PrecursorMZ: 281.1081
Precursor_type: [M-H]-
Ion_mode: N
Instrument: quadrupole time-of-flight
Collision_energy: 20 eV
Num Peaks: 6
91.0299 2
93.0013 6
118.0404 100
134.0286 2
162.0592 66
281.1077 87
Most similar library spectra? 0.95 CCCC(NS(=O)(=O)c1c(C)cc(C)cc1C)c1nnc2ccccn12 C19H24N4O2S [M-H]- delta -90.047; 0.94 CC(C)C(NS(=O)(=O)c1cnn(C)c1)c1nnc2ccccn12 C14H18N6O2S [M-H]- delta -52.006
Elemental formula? C12H18N4O2S
Calculated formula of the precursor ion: C12H17N4O2S-
Formula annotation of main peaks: 162.0592 C6H12NO2S-, 118.0404 C6H4N3-, 93.0013 C2H5O2S-
Translate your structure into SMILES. O=S(=O)(CC)NC(c1nnc2ccccn12)C(C)C
